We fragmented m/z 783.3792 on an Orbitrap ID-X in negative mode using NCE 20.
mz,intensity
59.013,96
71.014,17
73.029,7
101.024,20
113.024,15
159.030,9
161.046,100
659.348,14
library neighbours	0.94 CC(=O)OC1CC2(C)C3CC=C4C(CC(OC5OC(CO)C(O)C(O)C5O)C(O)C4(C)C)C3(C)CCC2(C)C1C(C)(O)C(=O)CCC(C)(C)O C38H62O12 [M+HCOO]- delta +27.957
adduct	[M+HCOO]-
neutral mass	738.3827
formula	C38H58O14
groups	ester, lactone, alcohol, methoxy, glycoside, steroid-type tetracycle
smiles	COC1CC(OC2CCC3(C)C(CCC4C3CCC3(C)C(C5=CC(=O)OC5)C(OC(C)=O)CC43O)C2)OC(C)C1OC1OC(CO)C(O)C(O)C1O
name	Urechitoxin
main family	Apocynaceae
